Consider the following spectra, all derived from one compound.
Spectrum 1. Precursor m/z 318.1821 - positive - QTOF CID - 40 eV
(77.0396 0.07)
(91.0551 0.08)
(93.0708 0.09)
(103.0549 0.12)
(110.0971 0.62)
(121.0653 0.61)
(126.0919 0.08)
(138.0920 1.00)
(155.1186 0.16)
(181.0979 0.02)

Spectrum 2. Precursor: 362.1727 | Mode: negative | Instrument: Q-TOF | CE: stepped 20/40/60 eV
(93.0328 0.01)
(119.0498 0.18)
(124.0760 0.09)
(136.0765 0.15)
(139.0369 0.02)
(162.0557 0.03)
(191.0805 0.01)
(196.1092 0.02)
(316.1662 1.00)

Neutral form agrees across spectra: 317.1748 from 318.1821 as [M+H]+, 317.1745 from 362.1727 as [M+HCOO]-.
1. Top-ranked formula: C17H23N3O3
2. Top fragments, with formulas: from the [M+HCOO]- precursor, 316.1662 C17H22N3O3-, 136.0765 C8H10NO-, 124.0760 C7H10NO-, 119.0498 C8H7O-
3. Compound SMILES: CC(NC(=O)NCc1nc(C(C)(C)C)co1)c1cccc(O)c1
